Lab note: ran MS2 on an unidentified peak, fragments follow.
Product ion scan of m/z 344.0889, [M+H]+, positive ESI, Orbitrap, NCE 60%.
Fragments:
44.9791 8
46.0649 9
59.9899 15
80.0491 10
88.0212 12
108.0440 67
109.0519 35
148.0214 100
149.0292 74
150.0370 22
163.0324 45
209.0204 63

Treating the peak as [M+H]+ leaves a neutral of 344.0889 - 1.0073 = 343.0816 Da.
Of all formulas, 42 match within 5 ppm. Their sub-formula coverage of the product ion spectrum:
C17H17N3OS2 +0.9 ppm, 100%
C16H19ClFNO2S +2.1 ppm, 100%
C14H18FN3O2S2 -2.4 ppm, 100%
C14H15F2N3O3S +4.1 ppm, 86%
Coverage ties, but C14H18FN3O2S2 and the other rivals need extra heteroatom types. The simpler C17H17N3OS2 is right (+0.9 ppm; RDBE 11).
Top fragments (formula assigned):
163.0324 C8H7N2S+, loss of C9H11NOS
150.0370 C8H8NS+, loss of C9H10N2OS
149.0292 C8H7NS+, loss of C9H11N2OS
148.0214 C8H6NS+, loss of C9H12N2OS
109.0519 C6H7NO+, loss of C11H11N2S2
108.0440 C6H6NO+, loss of C11H12N2S2
88.0212 C3H6NS+, loss of C14H12N2OS
80.0491 C5H6N+, loss of C12H12N2OS2
59.9899 CH2NS+, loss of C16H16N2OS
This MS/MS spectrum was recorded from CCNC(=S)Nc1ccc(OCc2nc3ccccc3s2)cc1, which has the formula C17H17N3OS2.
